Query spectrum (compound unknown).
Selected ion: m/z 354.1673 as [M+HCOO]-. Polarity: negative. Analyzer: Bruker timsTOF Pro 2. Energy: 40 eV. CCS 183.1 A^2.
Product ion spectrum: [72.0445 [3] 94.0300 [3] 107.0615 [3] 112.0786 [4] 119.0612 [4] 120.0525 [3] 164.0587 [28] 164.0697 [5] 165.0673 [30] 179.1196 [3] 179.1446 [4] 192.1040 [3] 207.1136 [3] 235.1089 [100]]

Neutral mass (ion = [M+HCOO]-): 354.1673 - 44.9982 = 309.1691 Da.
Of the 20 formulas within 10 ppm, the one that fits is C15H23N3O4 (+0.8 ppm, RDBE 6).
How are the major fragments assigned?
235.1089 C12H15N2O3-, loss of C4H9NO3
165.0673 C8H9N2O2-, loss of C8H15NO4
164.0697 C9H10NO2-, loss of C7H14N2O4
119.0612 C7H7N2-, loss of C9H17NO6
112.0786 C6H10NO-, loss of C10H14N2O5
Fragment-to-structure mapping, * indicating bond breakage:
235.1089 *C1(O)CCCN(C(=O)c2coc(CCC)n2)C1
112.0786 *c1coc(CCC)n1
Answer: C15H23N3O4, N(C)C(=O)CC1(O)CCCN(C(=O)c2coc(CCC)n2)C1
